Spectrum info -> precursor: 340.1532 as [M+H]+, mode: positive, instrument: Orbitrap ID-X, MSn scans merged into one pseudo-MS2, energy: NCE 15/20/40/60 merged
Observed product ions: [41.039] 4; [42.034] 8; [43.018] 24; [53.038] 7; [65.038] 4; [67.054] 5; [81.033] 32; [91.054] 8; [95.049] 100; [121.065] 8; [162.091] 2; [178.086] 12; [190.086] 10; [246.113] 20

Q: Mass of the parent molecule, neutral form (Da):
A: 339.1471
Q: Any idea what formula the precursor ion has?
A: C20H22NO4+
Q: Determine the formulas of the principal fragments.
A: 246.113 C14H16NO3+, 190.086 C11H12NO2+, 178.086 C10H12NO2+, 121.065 C8H9O+, 95.049 C6H7O+, 91.054 C7H7+, 81.033 C5H5O+, 43.018 C2H3O+
Q: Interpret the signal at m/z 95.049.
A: C6H7O+
Q: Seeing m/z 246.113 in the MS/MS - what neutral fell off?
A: C6H6O
Q: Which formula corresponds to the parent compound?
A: C20H21NO4
Q: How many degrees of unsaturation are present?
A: 11
Q: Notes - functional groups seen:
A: amide; benzene ring; furan
Q: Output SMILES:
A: Cc1cccc(OCC(=O)N(Cc2ccco2)Cc2ccc(C)o2)c1
